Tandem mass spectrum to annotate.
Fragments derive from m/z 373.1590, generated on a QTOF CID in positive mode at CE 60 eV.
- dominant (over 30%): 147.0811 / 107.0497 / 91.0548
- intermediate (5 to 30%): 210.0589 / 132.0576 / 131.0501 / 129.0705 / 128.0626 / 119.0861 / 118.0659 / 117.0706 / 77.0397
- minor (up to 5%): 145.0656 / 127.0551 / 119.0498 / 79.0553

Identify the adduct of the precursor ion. [M+H]+
Identify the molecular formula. C20H24N2O3S
Give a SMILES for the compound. O=S1(=O)CCCN1c1cccc(CNC2CCCOc3ccccc32)c1
